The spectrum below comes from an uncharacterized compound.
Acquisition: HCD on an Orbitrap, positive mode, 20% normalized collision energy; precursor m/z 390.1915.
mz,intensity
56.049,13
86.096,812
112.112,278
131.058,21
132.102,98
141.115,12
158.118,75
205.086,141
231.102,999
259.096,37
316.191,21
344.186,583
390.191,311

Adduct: [M+H]+. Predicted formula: C21H27NO6. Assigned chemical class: Carboxylic acids and derivatives. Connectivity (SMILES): Cc1c(C)c2ccc(OC(C)C(=O)NC(CC(C)C)C(=O)O)c(C)c2oc1=O.
